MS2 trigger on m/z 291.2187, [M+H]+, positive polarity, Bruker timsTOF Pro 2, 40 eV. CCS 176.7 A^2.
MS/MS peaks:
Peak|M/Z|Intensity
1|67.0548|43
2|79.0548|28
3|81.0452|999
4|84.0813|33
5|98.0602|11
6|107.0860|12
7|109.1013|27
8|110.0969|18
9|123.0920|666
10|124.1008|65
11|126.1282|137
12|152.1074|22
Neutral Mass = 290.2107
Fragments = 126.1282 C8H16N+; 124.1008 C7H12N2+; 123.0920 C7H11N2+; 81.0452 C4H5N2+; 67.0548 C5H7+
Formula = C16H26N4O
Rdbe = 6
Smiles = CC(C)n1ccc(CNC(=O)N2CCC(CC3CC3)C2)n1
